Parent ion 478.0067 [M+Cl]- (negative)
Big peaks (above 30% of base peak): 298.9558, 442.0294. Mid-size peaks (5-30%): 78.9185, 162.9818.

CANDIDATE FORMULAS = C20H15Cl2N5OS (-0.3 ppm), C20H14ClF4NO2S (+0.7 ppm), C12H19Cl2N7O3S2 (+1.2 ppm), C16H14ClN3O10 (+1.2 ppm), C16H21ClF2NO3PS2 (+3.6 ppm); 163 CHNOPSFCl formulas within 5 ppm
FORMULA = C20H15Cl2N5OS
FRAGMENTS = 442.0294 C20H14Cl2N5OS-
NEUTRAL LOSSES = ClH (hydrogen chloride) to 442.0294
SMILES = Nn1c(SCC(=O)Nc2ccc3ccccc3c2)nnc1-c1ccc(Cl)c(Cl)c1
NAME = 2-{[4-amino-5-(3,4-dichlorophenyl)-4H-1,2,4-triazol-3-yl]sulfanyl}-N-(naphthalen-2-yl)acetamide
INSTRUMENT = Orbitrap ID-X
COLLISION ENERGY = NCE 15
